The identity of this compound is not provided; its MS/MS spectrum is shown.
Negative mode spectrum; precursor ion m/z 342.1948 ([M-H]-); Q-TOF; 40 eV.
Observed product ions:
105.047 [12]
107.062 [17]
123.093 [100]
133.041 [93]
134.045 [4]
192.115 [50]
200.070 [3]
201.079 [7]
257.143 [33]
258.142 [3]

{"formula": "C18H25N5O2", "smiles": "CC(C)Cn1cc(C(=O)Nc2ccc(NC(=O)NC(C)C)cc2)cn1"}
